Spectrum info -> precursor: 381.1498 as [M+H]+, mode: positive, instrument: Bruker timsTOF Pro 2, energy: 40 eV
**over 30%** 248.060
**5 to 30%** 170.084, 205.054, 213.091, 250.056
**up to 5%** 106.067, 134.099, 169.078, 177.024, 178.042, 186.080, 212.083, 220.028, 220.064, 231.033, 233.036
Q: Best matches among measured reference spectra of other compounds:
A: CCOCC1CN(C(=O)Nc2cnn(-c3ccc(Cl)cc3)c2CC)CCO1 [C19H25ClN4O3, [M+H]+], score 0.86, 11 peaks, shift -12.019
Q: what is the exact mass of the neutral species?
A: 380.1415
Q: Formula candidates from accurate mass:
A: C15H22F6O4 (+0.8 ppm), C18H22ClFN4O2 (+2.6 ppm), C12H21FN6O7 (-8.0 ppm), C20H25ClO5 (+9.1 ppm); 119 CHNOPSFCl formulas within 10 ppm
Q: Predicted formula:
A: C18H22ClFN4O2
Q: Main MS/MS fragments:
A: 212.083 C9H11FN3O2+, 134.099 C6H13FNO+
Q: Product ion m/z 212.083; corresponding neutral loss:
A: C9H12ClN
Q: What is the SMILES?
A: CCc1c(NC(=O)N2CCCOC(CF)C2)cnn1-c1ccc(Cl)cc1
